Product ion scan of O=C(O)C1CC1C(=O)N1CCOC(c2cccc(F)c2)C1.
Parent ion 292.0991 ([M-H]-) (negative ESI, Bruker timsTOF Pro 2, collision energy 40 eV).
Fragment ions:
LARGE (above 30% of base peak): [137.041 [C8H6FO-]	95.031 [C6H4F-]	85.030 [C4H5O2-]]
MEDIUM (5-30%): [150.072 [C9H9FN-]	135.023	129.020	128.072 [C6H10NO2-]	119.031 [C8H4F-]	110.061 [C6H8NO-]	109.046 [C7H6F-]]
SMALL (below 5%): [204.084 [C12H11FNO-]	126.055 [C6H8NO2-]	123.026 [C7H4FO-]	103.019 [C7H3O-]	89.040]
Ion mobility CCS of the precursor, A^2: 171.6
